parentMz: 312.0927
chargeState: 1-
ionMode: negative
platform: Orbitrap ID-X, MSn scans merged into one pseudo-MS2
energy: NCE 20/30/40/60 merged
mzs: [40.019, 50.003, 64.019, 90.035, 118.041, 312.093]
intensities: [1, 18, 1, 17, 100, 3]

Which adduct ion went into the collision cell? [M-H]-
If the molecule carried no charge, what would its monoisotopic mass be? 313.0997
Formula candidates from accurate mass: C15H15N5OS (+0.8 ppm), C10H18F2N3O4P (-1.0 ppm), C10H10F3N9 (-3.7 ppm), C13H22Cl2FNO2 (-3.8 ppm), C9H18Cl2FN7 (+4.8 ppm); 22 CHNOPSFCl formulas within 5 ppm
What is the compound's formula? C15H15N5OS
Major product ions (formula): 118.041 C6H4N3-; 50.003 C3N-
What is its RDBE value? 11
Enter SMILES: CC(=NNC(=O)CCn1nnc2ccccc21)c1cccs1
